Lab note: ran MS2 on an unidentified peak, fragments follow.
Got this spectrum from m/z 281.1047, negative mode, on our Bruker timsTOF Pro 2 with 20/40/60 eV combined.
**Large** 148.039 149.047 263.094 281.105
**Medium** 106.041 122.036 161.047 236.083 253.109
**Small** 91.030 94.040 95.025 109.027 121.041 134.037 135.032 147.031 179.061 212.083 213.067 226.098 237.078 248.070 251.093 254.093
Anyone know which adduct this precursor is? [M-H]-. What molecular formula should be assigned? C15H14N4O2. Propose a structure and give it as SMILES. c1(NC2c3ccccc3CC2O)ncnc2onc(C)c12.
